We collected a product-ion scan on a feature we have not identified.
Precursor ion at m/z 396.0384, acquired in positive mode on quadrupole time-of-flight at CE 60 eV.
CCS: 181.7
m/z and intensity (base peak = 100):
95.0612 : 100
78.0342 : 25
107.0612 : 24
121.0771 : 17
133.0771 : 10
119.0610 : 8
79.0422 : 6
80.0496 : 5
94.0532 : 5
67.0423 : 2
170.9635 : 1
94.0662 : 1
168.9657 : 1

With [M+H]+ as the ion type, we get M = 396.0384 - 1.0073 = 395.0311.
Allowing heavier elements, C16H18BrN3O2S fits at +2.1 ppm (RDBE 9).
Major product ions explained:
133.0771 C8H9N2+, loss of C8H10BrNO2S
121.0771 C7H9N2+, loss of C9H10BrNO2S
107.0612 C6H7N2+, loss of C10H12BrNO2S
95.0612 C5H7N2+, loss of C11H12BrNO2S
78.0342 C5H4N+, loss of C11H15BrN2O2S
Interpreted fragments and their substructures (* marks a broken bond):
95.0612 *N(*)c1ccccn1
78.0342 *c1ccccn1
These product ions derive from Cc1cc(S(=O)(=O)N2CCN(c3ccccn3)CC2)ccc1Br, molecular formula C16H18BrN3O2S.
